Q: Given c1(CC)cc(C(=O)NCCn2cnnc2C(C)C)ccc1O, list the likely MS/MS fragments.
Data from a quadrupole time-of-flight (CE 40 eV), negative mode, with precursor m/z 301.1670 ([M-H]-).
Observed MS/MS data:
m/e;rel_int
94.041;141
95.049;136
106.043;51
110.073;916
121.066;162
131.038;69
146.062;417
160.077;999
190.087;187
Collision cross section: 182.7
